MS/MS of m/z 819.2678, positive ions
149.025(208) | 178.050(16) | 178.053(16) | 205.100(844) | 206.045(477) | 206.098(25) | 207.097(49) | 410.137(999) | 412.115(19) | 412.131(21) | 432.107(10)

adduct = [2M+H]+
formula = C18H23N3O6S
precursor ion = C36H47N6O12S2+
fragments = 206.045 C10H8NO4+, 205.100 C8H17N2O2S+
name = N-{2-[4-(1,1-dioxo-1lambda6-thiolan-3-yl)piperazin-1-yl]-2-oxoethyl}-1,3-dioxaindane-5-carboxamide
smiles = O=C(NCC(=O)N1CCN(C2CCS(=O)(=O)C2)CC1)c1ccc2c(c1)OCO2
instrument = Bruker timsTOF Pro 2
collision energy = 20/40/60 eV combined
